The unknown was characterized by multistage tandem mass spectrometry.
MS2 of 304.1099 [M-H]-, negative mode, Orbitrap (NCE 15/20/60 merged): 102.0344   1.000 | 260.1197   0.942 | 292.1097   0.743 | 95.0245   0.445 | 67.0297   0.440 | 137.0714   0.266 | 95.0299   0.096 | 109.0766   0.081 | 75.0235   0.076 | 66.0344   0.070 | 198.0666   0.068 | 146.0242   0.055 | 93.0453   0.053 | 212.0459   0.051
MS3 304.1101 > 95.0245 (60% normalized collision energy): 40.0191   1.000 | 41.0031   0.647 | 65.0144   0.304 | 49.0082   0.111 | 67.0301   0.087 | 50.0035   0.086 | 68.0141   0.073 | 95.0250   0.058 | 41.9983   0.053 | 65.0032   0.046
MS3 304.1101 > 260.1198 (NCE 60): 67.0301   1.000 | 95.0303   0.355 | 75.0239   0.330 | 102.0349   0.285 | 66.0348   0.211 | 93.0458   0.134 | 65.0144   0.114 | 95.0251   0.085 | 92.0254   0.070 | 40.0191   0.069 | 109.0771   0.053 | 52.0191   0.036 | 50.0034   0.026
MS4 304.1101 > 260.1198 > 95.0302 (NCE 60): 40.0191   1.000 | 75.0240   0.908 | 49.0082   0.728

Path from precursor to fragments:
C15H15FN3O3- -(C11H12FNO2)-> C4H3N2O-
C15H15FN3O3- -(CO2)-> C14H15FN3O- -(C8H11N3O)-> C6H4F-
Question: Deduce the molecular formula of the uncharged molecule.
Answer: C15H16FN3O3
Question: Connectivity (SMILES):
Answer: c1(C(NC(=O)c2ccn(C(C)C)n2)C(=O)O)ccccc1F
